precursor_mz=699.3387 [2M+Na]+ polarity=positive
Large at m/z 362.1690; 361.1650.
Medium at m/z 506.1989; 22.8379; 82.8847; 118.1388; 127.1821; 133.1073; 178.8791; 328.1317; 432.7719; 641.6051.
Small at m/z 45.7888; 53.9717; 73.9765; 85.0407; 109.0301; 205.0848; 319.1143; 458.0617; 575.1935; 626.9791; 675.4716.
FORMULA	C19H22N4O2
RDBE	11
GROUPS	amide; lactam; benzene ring; imidazole
SMILES	O=C(NCc1ccc(N2CCCC2=O)cc1)C1CCn2cncc2C1
INSTRUMENT	Bruker timsTOF Pro 2
COLLISION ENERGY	20 eV
CCS	257.0
